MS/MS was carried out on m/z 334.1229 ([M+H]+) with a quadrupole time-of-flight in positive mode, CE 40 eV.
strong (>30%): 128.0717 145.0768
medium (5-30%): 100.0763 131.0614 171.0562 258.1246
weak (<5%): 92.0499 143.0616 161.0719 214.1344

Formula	C16H19N3O3S
Smiles	CSCc1nc2ccccc2n1CC(=O)N1CCCC1C(=O)O
Name	(2R)-1-(2-{2-[(methylsulfanyl)methyl]-1H-1,3-benzodiazol-1-yl}acetyl)pyrrolidine-2-carboxylic acid
